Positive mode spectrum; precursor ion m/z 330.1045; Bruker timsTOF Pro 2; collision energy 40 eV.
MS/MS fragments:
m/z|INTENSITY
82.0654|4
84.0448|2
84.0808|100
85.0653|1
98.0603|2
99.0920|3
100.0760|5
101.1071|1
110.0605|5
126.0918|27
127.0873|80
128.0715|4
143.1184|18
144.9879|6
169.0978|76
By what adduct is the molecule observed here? [M+H]+. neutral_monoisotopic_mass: 329.0965. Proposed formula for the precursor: C14H21ClN3O2S+. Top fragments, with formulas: 169.0978 C8H13N2O2+, 144.9879 C6H6ClS+, 143.1184 C7H15N2O+, 127.0873 C6H11N2O+, 126.0918 C7H12NO+, 110.0605 C6H8NO+, 100.0760 C5H10NO+, 84.0808 C5H10N+. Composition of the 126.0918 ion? C7H12NO+. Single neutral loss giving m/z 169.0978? C6H8ClNS. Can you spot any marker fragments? 84.0808 = tetrahydropyridinium (piperidine type). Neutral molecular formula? C14H20ClN3O2S. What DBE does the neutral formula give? 6. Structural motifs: amide; urea; piperidine; thiophene; aryl chloride. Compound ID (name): N-[2-(5-chlorothiophen-2-yl)ethyl]-3-acetamidopiperidine-1-carboxamide. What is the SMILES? CC(=O)NC1CCCN(C(=O)NCCc2ccc(Cl)s2)C1.
